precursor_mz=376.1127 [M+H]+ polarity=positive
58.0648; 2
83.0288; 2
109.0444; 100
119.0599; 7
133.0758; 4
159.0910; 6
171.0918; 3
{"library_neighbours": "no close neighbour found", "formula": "C18H18FN3O3S", "smiles": "c1(CNC(=O)CN2c3ccccc3N(C3CC3)S2(=O)=O)ccc(F)cc1", "instrument": "Orbitrap ID-X", "collision_energy": "60% (normalized)"}
